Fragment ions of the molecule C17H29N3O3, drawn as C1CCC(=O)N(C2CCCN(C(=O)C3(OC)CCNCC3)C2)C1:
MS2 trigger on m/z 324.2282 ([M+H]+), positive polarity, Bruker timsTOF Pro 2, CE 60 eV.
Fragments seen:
abundant (>30%): m/z 84.0808, 96.0809
less abundant (5-30%): m/z 80.0497, 82.0646, 83.0492, 85.0646, 100.0759, 110.0603, 183.1500
low abundance (<5%): m/z 67.0416, 68.0493, 81.0573, 94.0652, 164.1080
Ion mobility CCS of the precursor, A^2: 173.5
